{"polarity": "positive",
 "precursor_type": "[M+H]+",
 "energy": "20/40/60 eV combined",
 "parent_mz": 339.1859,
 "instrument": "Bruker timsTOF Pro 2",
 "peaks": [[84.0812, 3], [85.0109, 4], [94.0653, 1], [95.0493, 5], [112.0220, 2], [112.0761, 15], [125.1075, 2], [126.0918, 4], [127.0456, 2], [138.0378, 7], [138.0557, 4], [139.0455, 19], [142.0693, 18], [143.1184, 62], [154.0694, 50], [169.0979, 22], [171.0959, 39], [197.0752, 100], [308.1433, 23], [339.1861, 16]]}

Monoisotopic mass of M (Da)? 338.1776. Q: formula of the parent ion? C16H27N4O2S+. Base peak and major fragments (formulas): 308.1433 C15H22N3O2S+, 197.0752 C9H13N2OS+, 171.0959 C8H15N2S+, 169.0979 C8H13N2O2+, 154.0694 C8H12NS+, 143.1184 C7H15N2O+, 142.0693 C7H12NS+, 139.0455 C7H9NS+. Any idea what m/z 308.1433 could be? C15H22N3O2S+. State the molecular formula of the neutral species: C16H26N4O2S. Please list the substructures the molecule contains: amide; urea; thiazole. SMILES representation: CNC(=O)C1CCCC1NC(=O)NCCc1csc(C(C)C)n1. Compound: N-methyl-2-[({2-[2-(propan-2-yl)-1,3-thiazol-4-yl]ethyl}carbamoyl)amino]cyclopentane-1-carboxamide.
